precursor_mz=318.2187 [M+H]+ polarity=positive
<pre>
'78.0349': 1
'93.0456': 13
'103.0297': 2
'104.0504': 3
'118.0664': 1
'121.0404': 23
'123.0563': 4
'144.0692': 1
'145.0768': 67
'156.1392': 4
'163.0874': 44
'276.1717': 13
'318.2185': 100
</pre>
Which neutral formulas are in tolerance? C15H28FN3O3 (-0.1 ppm), C11H27N9S (+1.3 ppm), C18H27N3O2 (+3.5 ppm), C11H24FN9O (+8.3 ppm), C15H28F5N (-8.7 ppm); 13 CHNOPSFCl formulas within 10 ppm
Anyone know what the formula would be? C18H27N3O2
Formula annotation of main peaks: 276.1717 C15H22N3O2+; 163.0874 C9H11N2O+; 145.0768 C9H9N2+; 121.0404 C6H5N2O+; 93.0456 C5H5N2+
What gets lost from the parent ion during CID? C3H6 (propene) to 276.1717
Proposed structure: CCOC1CC2(CCN(C(=O)c3cccnc3NC(C)C)C2)C1
Which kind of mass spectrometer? Bruker timsTOF Pro 2
Which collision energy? stepped 20/40/60 eV
